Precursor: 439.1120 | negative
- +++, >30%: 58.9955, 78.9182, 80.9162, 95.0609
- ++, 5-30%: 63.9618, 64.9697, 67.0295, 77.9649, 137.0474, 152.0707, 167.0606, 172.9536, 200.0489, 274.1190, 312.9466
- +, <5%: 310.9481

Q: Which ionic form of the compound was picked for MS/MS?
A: [M-H]-
Q: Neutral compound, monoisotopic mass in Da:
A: 440.1188
Q: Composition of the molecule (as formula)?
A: C18H24N4O5S2
Q: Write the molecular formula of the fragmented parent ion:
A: C18H23N4O5S2-
Q: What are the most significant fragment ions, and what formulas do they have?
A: 274.1190 C14H16N3O3-; 200.0489 C7H10N3O2S-; 95.0609 C5H7N2-; 77.9649 NO2S-; 64.9697 HO2S-; 63.9618 O2S-; 58.9955 C2H3S-
Q: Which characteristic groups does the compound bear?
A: amide; methoxy; sulfonamide; thioether; benzene ring; pyrazole
Q: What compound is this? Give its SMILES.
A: CCn1cc(C(=O)Nc2cc(OC)cc(OC)c2)c(S(=O)(=O)N2CCSCC2)n1
Q: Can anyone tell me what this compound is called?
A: N-(3,5-DIMETHOXYPHENYL)-1-ETHYL-3-(THIOMORPHOLINE-4-SULFONYL)-1H-PYRAZOLE-4-CARBOXAMIDE
Q: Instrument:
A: Orbitrap ID-X
Q: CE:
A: NCE 60%
